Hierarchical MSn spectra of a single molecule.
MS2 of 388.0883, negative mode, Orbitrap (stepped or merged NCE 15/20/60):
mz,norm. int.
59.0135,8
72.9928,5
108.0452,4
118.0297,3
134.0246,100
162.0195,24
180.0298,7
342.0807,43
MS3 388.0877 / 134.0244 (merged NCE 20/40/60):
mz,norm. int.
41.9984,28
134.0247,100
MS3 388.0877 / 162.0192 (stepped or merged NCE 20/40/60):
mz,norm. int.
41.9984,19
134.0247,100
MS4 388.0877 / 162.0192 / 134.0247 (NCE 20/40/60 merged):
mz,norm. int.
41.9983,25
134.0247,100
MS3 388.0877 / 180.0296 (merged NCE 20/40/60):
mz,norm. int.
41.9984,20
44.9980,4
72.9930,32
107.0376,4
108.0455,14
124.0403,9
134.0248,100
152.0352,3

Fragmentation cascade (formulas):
C15H18NO11-, minus C8H14O9 gives C7H4NO2-
C15H18NO11-, minus C7H14O8 gives C8H4NO3-, minus CO gives C7H4NO2-
C15H18NO11-, minus C7H12O7 gives C8H6NO4-
- Adduct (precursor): [M+HCOO]-
- Empirical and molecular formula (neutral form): C14H17NO9
- Structural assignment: O=C1C(OC2OC(CO)C(O)C(O)C2O)Oc2ccccc2N1O
- Structure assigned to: DIBOA beta-D-glucoside
- Found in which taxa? Acanthus ilicifolius, Acanthus montanus, among others
